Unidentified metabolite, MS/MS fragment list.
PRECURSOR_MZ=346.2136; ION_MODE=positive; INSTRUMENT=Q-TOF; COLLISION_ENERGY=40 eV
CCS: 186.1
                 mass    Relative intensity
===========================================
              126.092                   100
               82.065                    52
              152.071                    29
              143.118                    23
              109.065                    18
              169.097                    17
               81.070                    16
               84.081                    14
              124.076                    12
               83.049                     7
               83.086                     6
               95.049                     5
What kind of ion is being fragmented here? [M+H]+. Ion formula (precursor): C19H28N3O3+. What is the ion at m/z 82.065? C5H8N+. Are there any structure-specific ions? 84.081 = tetrahydropyridinium (piperidine type). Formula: C19H27N3O3. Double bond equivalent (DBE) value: 8. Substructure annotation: amide, urea, benzene ring, piperidine. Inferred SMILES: NC(=O)CC1CCN(C(=O)NC2CCCC2Oc2ccccc2)CC1.
